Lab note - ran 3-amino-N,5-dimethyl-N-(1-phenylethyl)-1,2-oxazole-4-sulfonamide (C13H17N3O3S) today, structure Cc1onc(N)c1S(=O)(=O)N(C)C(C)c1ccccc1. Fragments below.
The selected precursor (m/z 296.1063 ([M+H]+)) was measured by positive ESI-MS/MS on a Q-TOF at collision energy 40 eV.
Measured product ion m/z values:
ProductMz = 77.040; 79.055; 97.041; 103.055; 105.071; 161.002; 192.044
height = 76; 94; 22; 95; 1000; 54; 100
ann = C6H5+; C6H7+; C4H5N2O+; C8H7+; C8H9+; C4H5N2O3S+; -
Collision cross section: 162.1
